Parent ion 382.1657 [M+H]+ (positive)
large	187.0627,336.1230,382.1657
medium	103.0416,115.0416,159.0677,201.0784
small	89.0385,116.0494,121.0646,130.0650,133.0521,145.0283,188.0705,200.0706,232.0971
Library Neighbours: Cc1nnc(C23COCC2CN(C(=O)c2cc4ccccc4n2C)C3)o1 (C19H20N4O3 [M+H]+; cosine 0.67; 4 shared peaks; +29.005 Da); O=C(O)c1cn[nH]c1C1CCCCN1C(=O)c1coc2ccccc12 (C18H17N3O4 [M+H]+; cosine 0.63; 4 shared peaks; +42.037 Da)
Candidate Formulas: C17H26F3NO3S (-0.3 ppm), C14H25ClFN5O4 (+1.3 ppm), C23H19N5O (-1.4 ppm), C22H23NO5 (+2.1 ppm); 39 CHNOPSFCl formulas within 5 ppm
Formula: C22H23NO5
Precursor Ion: C22H24NO5+
Smiles: CCOCCn1ccc2c(OCC(=O)c3ccc(OC)cc3)cccc2c1=O
Instrument: Orbitrap ID-X, MSn scans merged into one pseudo-MS2
Collision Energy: merged NCE 20/30/40/60
